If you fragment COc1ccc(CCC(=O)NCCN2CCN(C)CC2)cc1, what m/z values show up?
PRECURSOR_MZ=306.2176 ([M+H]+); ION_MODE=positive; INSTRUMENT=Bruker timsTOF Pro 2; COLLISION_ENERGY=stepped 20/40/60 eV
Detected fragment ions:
77.039(52) = C6H5+
78.046(30) = C6H6+
91.054(47) = C7H7+
101.108(67) = C5H13N2+
121.065(999) = C8H9O+
127.123(35) = C7H15N2+
206.118(329) = C12H16NO2+
306.218(436) = C17H28N3O2+
CCS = 170.9
